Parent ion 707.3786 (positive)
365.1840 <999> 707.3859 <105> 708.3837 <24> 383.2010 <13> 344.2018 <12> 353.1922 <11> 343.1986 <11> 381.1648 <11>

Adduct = [2M+Na]+
Formula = C20H26N2O3
Instrument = Bruker timsTOF Pro 2
Collision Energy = 20 eV
Ccs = 267.7
